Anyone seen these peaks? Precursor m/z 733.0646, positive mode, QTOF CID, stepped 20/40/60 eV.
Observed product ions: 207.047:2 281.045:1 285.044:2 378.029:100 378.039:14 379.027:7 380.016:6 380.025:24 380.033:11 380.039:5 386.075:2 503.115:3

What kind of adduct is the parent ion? [2M+Na]+
Which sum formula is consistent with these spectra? C14H14ClN3O4S
